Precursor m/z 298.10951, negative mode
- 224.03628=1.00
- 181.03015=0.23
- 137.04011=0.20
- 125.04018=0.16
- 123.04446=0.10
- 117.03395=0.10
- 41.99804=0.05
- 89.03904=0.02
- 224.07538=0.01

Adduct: [M-H]-
Formula: C14H18FNO5
Precursor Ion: C14H17FNO5-
Rdbe: 6
Groups: carboxylic acid; phenol; carbamate; benzene ring; aryl fluoride
Smiles: CC(C)(C)OC(=O)NC(Cc1ccc(O)c(F)c1)C(=O)O
Name: N-Boc-3-Fluoro-L-tyrosine
Instrument: Orbitrap ID-X
Collision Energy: merged NCE 15/20/60
